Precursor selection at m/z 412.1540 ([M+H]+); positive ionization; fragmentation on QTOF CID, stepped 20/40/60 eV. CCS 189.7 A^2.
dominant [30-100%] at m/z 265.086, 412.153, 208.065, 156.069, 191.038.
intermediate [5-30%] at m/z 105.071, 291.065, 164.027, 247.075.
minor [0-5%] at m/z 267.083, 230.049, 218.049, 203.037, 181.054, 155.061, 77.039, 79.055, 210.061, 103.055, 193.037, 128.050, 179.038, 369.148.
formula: C21H22ClN5O2
smiles: Cc1ccc(CNC(=O)NCC(=O)NCc2c(Cl)cccc2-n2ccnc2)cc1
